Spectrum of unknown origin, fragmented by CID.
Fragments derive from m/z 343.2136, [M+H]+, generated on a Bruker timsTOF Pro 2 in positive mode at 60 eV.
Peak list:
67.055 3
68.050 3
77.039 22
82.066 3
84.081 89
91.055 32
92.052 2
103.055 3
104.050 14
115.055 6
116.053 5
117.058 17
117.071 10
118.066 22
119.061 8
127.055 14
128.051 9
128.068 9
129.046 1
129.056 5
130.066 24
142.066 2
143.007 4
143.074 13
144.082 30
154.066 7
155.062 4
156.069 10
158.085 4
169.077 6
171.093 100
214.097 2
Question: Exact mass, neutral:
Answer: 342.2056
Question: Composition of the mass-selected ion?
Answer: C19H27N4O2+
Question: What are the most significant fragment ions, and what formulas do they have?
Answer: 171.093 C11H11N2+; 156.069 C10H8N2+; 128.051 C9H6N+; 84.081 C5H10N+; 77.039 C6H5+
Question: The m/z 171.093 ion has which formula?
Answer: C11H11N2+
Question: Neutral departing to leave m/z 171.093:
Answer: C8H16N2O2
Question: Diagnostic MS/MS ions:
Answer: 84.081 = tetrahydropyridinium (piperidine type); 77.039 = phenyl
Question: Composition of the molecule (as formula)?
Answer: C19H26N4O2
Question: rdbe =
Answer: 9
Question: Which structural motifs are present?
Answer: urea, benzene ring, piperidine, pyrazole
Question: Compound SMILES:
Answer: CCOC1CCCN(C(=O)NCCc2ccn(-c3ccccc3)n2)C1
